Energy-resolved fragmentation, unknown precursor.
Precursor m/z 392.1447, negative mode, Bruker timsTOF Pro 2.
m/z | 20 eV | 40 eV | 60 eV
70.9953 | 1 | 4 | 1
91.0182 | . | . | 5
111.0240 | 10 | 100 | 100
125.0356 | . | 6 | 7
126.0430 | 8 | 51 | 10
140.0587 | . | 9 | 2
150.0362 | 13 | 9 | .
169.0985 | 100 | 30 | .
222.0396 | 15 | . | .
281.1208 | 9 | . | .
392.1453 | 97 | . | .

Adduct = [M-H]-
Formula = C19H24FN3O3S
Smiles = CCC(NC(=O)c1sc(COc2ccc(F)cc2)nc1C)(C(N)=O)C(C)C
